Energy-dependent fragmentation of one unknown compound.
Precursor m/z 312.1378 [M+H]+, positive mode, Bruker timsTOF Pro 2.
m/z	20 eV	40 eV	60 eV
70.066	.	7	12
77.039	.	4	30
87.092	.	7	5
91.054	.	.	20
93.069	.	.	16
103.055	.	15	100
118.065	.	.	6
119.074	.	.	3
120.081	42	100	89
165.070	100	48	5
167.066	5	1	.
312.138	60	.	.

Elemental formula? C14H21N3O3S. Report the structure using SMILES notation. CS(=O)(=O)NC1CCN(C(=O)C(N)Cc2ccccc2)C1.
